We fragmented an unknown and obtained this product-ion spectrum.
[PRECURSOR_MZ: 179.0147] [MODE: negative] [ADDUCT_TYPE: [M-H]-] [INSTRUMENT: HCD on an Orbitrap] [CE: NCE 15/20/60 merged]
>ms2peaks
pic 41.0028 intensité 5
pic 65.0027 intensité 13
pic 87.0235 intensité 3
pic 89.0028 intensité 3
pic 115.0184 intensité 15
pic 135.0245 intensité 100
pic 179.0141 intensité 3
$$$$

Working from [M-H]-: M = 179.0147 + 1.0073 = 180.0220 Da.
Of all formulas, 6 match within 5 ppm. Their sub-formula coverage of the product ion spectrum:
C6H10Cl2N2 -0.7 ppm, 13%
C9H5FO3 -1.6 ppm, 100%
C4H6ClFN4O +3.1 ppm, 28%
C12H4O2 +4.7 ppm, 28%
Final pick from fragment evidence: C9H5FO3, at -1.6 ppm, RDBE 7.
Working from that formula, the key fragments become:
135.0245 C8H4FO-, loss of carbon dioxide (CO2)
115.0184 C8H3O-, loss of CHFO2
87.0235 C7H3-, loss of C2HFO3
Matched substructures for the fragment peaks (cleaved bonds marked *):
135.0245 *c1cc2cccc(F)c2o1
115.0184 *c1cc2cccc(*)c2o1
Confirmed: c1(F)cccc2cc(C(=O)O)oc12 (C9H5FO3).
